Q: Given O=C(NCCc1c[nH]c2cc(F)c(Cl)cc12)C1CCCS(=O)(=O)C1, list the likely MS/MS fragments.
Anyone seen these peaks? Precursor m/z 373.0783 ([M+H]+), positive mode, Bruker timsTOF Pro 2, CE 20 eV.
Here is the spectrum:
high (> 30 %): m/z 196.0329 [C10H8ClFN+], 373.0788 [C16H19ClFN2O3S+]
mid (5–30 %): m/z 143.0169, 161.0275, 178.0544 [C6H12NO3S+], 213.0594 [C10H11ClFN2+]
